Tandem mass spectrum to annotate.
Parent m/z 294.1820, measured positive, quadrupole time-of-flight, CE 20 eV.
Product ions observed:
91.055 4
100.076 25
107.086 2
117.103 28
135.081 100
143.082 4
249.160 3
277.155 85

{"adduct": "[M+H]+", "neutral_mass": "293.1739", "precursor_ion": "C15H24N3O3+", "fragments": "277.155 C15H21N2O3+, 143.082 C6H11N2O2+, 135.081 C9H11O+, 117.103 C5H13N2O+, 100.076 C5H10NO+", "neutral_losses": "H3N (ammonia) to 277.155", "diagnostic_ions": "91.055 = benzyl/tropylium", "formula": "C15H23N3O3", "rdbe": "6", "groups": "amide, urea, benzene ring", "smiles": "CCOc1ccccc1CNC(=O)NCC(C)(C)C(N)=O", "name": "3-({[(2-ethoxyphenyl)methyl]carbamoyl}amino)-2,2-dimethylpropanamide"}
